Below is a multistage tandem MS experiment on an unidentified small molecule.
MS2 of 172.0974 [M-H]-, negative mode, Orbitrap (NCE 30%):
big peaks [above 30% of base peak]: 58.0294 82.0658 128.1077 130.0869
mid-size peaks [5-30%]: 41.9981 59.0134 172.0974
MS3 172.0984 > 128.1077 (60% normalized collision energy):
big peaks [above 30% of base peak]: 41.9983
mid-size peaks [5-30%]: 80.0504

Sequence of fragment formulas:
C8H14NO3- -(CO2)-> C7H14NO-
What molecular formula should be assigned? C8H15NO3. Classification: Lipids and lipid-like molecules > Fatty Acyls > Fatty acids and conjugates. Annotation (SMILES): CC(=O)NCCCCCC(=O)O. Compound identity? 6-Acetamidohexanoic acid.
